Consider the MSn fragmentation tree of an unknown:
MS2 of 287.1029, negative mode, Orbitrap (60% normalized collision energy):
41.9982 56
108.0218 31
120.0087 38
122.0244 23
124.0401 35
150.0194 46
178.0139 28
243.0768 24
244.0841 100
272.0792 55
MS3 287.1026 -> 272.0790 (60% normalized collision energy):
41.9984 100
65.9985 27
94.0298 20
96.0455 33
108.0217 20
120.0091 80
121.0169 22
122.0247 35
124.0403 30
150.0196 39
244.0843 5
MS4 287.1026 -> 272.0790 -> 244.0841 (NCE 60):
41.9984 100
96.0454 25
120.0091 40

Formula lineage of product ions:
C15H15N2O4- -(CH3)-> C14H12N2O4- -(CO)-> C13H12N2O3-
{"adduct": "[M-H]-", "formula": "C15H16N2O4", "class": "Benzodiazepines / 1,4-benzodiazepines", "np_class": "Alkaloids > Anthranilic acid alkaloids", "smiles": "C1(=CC)CC2C(=O)Nc3cc(O)c(OC)cc3C(=O)N2C1", "name": "Oxotomaymycin", "reported_from": "Streptomyces achromogenes"}
